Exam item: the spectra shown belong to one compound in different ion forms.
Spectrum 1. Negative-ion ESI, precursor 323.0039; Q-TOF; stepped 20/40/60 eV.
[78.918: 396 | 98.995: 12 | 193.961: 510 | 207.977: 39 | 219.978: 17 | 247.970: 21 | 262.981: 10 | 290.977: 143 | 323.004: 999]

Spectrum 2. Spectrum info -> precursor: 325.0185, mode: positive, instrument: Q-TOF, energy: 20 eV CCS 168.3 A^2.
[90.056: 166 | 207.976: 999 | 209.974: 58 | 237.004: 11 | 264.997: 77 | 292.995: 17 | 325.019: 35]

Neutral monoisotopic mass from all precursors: 324.0112 from 323.0039 as [M-H]-, 324.0112 from 325.0185 as [M+H]+.
{"formula": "C13H13BrN2O3", "fragments": "from the [M+H]+ precursor, 264.997 C11H10BrN2O+, 207.976 C9H7BrN+, 90.056 C3H8NO2+", "smiles": "COC(=O)CNC(=O)Cc1c[nH]c2cc(Br)ccc12"}
